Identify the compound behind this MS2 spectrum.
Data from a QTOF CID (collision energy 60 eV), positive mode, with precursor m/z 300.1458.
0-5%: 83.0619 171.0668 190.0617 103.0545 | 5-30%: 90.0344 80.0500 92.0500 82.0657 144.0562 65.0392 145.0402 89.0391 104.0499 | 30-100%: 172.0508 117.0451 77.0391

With [M+H]+ as the ion type, we get M = 300.1458 - 1.0073 = 299.1385.
Of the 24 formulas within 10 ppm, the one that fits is C15H17N5O2 (+1.0 ppm, RDBE 10).
Identify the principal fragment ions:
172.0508 C9H6N3O+, loss of C6H12N2O
144.0562 C8H6N3+, loss of C7H12N2O2
92.0500 C6H6N+, loss of C9H12N4O2
82.0657 C5H8N+, loss of C10H10N4O2
80.0500 C5H6N+, loss of C10H12N4O2
77.0391 C6H5+, loss of C9H13N5O2; phenyl
65.0392 C5H5+, loss of C10H13N5O2
Substructures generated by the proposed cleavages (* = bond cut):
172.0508 *C(=O)c1ncn(-c2ccccc2)n1
144.0562 *c1ncn(-c2ccccc2)n1
77.0391 *c1ccccc1
Structure: O=C(c1ncn(-c2ccccc2)n1)N1CC(NC2COC2)C1 (C15H17N5O2).
